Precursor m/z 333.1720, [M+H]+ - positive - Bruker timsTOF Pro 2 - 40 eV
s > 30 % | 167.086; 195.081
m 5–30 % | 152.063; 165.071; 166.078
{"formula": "C20H20N4O", "smiles": "Cc1ccccc1-c1ccccc1C(=O)N1CCCn2nncc2C1"}
